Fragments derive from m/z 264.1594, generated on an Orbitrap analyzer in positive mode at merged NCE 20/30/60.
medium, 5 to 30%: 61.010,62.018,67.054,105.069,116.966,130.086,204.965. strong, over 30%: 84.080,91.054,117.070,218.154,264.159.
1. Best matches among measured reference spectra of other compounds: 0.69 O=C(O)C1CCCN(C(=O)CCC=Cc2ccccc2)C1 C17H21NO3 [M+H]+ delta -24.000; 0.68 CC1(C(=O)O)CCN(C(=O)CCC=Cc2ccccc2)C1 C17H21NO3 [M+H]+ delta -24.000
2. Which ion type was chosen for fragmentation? [M+H]+
3. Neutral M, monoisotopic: 263.1521
4. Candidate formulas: C15H21NO3 (-0.1 ppm), C9H22N5O2P (+3.8 ppm), C12H22FNO4 (-4.4 ppm); 6 CHNOPSFCl formulas within 5 ppm
5. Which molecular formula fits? C15H21NO3
6. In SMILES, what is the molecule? c1cccc(CC(CO)NC2(C(=O)O)CCCC2)c1
